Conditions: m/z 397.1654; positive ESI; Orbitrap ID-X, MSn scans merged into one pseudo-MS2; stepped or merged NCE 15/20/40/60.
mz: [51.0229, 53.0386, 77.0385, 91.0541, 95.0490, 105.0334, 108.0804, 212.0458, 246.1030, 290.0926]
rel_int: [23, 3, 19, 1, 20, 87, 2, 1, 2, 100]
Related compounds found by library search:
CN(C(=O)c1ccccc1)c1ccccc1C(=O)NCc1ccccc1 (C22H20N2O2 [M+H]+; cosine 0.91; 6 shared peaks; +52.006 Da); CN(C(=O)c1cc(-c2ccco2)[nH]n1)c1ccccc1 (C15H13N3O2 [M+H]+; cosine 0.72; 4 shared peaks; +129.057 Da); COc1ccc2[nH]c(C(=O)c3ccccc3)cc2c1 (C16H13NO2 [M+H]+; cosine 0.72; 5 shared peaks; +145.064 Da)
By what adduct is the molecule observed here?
[M+H]+
What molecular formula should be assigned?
C24H20N4O2
Give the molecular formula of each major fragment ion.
290.0926 C17H12N3O2+, 105.0334 C7H5O+, 77.0385 C6H5+
Any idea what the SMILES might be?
Cc1ccccc1NC(=O)c1cnn(-c2ccccc2)c1NC(=O)c1ccccc1
